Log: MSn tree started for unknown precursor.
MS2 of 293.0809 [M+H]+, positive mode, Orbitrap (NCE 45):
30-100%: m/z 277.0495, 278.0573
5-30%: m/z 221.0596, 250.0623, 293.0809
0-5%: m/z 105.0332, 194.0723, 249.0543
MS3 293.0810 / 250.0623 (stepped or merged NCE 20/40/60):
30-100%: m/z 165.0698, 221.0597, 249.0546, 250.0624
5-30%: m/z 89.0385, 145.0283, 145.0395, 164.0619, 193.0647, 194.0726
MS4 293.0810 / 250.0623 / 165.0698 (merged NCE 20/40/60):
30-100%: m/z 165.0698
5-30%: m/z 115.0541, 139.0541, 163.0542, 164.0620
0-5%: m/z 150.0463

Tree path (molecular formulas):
C18H13O4+, minus C2H3O gives C16H10O3+
1. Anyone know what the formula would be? C18H12O4
2. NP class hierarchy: Shikimates and Phenylpropanoids > Flavonoids
3. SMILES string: COc1c(-c2ccccc2)oc2c(ccc3occc32)c1=O
4. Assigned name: Karanjin
5. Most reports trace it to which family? Fabaceae
